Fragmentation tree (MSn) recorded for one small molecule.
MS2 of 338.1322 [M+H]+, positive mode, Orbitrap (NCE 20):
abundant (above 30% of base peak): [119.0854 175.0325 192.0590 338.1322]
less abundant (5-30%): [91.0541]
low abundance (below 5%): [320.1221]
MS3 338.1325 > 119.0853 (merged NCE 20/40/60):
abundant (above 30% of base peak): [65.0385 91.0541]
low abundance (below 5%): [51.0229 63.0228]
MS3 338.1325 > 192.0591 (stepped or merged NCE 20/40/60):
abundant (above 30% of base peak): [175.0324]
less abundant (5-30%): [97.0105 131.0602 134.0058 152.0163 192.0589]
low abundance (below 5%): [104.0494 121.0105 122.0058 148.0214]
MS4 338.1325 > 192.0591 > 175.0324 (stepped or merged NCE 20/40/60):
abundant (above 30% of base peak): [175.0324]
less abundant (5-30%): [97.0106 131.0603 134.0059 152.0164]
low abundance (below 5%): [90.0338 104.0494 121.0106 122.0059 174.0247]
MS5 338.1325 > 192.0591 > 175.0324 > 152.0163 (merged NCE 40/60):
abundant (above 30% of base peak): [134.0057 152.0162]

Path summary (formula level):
C19H20N3OS+ -(C10H9N3OS)-> C9H11+
C19H20N3OS+ -(C10H10O)-> C9H10N3S+ -(H3N)-> C9H7N2S+
Q: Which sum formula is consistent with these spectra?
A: C19H19N3OS
Q: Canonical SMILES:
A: c1(-c2nccnc2CNC(=O)C(CC)c2ccccc2)cccs1
